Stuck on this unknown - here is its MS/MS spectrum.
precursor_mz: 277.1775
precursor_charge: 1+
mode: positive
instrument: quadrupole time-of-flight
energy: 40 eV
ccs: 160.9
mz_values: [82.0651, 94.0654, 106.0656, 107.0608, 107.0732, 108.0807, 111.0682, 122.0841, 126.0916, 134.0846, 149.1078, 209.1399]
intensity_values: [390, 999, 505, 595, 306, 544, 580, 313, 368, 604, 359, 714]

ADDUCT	[M+H]+
NEUTRAL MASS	276.1699
PRECURSOR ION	C13H21N6O+
FRAGMENTS	209.1399 C10H17N4O+; 134.0846 C8H10N2+; 126.0916 C7H12NO+; 108.0807 C7H10N+; 107.0608 C6H7N2+; 106.0656 C7H8N+; 94.0654 C6H8N+; 82.0651 C5H8N+
FORMULA	C13H20N6O
RDBE	7
GROUPS	methoxy; tertiary amine; pyrrolidine; pyrazole
SMILES	COC1CN(CCn2cccn2)CC1c1cn(C)nn1
